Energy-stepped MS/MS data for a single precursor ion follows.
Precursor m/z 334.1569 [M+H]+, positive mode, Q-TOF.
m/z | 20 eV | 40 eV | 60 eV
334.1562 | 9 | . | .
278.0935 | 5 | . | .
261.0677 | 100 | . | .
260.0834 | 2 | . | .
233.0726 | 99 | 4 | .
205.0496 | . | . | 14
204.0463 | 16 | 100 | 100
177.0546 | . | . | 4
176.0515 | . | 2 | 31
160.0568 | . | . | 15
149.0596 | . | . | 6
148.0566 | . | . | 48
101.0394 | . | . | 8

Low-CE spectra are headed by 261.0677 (C13H10FN2O3+); high-CE spectra are headed by 204.0463 (C11H7FNO2+).
1. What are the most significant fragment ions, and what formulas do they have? 261.0677 C13H10FN2O3+, 233.0726 C12H10FN2O2+, 204.0463 C11H7FNO2+, 176.0515 C10H7FNO+, 160.0568 C10H7FN+, 148.0566 C9H7FN+
2. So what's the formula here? C17H20FN3O3
3. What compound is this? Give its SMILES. Cc1cc(F)cc2c(=O)c(C(=O)NCC(=O)NC(C)(C)C)c[nH]c12
4. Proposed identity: N-tert-butyl-2-[(6-fluoro-8-methyl-4-oxo-1,4-dihydroquinolin-3-yl)formamido]acetamide
